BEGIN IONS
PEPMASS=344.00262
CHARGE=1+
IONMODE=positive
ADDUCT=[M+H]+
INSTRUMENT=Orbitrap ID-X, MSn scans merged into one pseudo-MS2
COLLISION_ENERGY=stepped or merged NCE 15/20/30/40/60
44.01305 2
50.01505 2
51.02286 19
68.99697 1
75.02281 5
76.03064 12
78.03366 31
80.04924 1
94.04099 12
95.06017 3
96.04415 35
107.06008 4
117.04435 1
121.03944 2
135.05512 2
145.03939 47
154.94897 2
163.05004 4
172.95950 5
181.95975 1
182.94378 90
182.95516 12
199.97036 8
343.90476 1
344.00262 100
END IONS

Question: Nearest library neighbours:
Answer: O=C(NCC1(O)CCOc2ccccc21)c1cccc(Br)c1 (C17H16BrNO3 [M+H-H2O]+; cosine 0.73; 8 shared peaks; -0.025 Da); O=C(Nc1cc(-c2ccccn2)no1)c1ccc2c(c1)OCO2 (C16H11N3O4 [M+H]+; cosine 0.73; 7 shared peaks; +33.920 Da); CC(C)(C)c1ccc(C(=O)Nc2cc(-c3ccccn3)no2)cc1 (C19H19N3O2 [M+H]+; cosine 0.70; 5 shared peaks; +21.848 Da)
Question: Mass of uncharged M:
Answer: 342.9956
Question: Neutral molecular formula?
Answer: C15H10BrN3O2
Question: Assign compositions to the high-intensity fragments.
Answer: 199.97036 C7H7BrNO+, 182.94378 C7H4BrO+, 145.03939 C8H5N2O+, 78.03366 C5H4N+, 76.03064 C6H4+, 75.02281 C6H3+
Question: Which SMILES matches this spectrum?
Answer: O=C(Nc1cc(-c2ccccn2)no1)c1ccccc1Br
Question: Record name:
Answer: 2-BROMO-N-[3-(PYRIDIN-2-YL)-1,2-OXAZOL-5-YL]BENZAMIDE
